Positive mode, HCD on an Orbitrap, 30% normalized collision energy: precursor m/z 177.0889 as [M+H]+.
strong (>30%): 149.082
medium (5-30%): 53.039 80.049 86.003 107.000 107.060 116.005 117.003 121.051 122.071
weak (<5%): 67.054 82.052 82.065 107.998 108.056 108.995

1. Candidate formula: C7H8N6
2. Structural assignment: C1Cc2[nH]nc(-c3nn[nH]n3)c2C1
